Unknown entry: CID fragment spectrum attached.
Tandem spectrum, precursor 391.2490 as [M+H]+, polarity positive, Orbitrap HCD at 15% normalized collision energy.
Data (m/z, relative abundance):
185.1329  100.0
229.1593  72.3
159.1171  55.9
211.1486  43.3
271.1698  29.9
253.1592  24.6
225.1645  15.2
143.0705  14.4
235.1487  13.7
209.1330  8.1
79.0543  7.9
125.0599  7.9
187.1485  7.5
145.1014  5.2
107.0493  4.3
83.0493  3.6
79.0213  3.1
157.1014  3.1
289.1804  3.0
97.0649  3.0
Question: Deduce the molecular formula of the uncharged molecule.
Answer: C23H34O5
Question: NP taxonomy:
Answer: Polyketides > Cyclic polyketides > Monacolins and Monacolin derivatives
Question: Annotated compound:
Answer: Mevastatin
Question: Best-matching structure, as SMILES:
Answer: CCC(C)C(=O)OC1CCC=C2C=CC(C)C(CCC3CC(O)CC(=O)O3)C21
